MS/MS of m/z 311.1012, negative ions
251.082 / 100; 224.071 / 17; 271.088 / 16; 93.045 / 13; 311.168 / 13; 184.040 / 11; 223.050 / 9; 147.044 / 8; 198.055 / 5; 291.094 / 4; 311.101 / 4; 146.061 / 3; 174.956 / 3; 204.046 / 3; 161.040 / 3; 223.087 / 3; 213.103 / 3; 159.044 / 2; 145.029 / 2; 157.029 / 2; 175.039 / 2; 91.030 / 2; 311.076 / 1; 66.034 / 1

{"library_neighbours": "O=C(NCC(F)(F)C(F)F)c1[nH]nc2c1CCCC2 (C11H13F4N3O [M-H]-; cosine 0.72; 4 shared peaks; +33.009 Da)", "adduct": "[M-H]-", "neutral_mass": "312.1086", "formula": "C15H15F3N2O2", "fragments": "271.088 C15H12FN2O2-; 251.082 C15H11N2O2-; 224.071 C14H10NO2-; 147.044 C9H7O2-; 93.045 C5H5N2-", "rdbe": "8", "smiles": "c1cccc2c1OC(C(F)(F)F)C(C(=O)NCCCC#N)C2", "instrument": "Orbitrap ID-X", "collision_energy": "20% (normalized)"}
